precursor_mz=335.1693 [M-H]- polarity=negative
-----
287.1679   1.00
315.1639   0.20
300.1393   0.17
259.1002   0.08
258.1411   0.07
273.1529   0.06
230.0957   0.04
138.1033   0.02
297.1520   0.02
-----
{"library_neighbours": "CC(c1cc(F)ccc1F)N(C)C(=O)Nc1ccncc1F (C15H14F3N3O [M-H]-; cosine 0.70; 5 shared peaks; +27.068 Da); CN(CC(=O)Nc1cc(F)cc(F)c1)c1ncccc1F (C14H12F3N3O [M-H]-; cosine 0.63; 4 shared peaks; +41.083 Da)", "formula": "C17H22F2N4O", "smiles": "CC(c1cc(F)ccc1F)N(C)C(=O)Nc1cnn(C(C)(C)C)c1", "instrument": "Bruker timsTOF Pro 2", "collision_energy": "20 eV", "ccs": "188.2"}
